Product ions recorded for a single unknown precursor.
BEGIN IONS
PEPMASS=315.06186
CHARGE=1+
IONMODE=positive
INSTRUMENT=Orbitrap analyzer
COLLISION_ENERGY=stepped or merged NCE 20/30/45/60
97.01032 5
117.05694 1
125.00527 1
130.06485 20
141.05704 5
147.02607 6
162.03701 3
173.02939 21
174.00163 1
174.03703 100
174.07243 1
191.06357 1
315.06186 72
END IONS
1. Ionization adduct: [M+H]+
2. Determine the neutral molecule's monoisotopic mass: 314.0548
3. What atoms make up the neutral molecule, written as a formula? C16H14N2OS2
4. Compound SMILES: O=C(Cc1cccs1)NCc1cccnc1-c1ccsc1
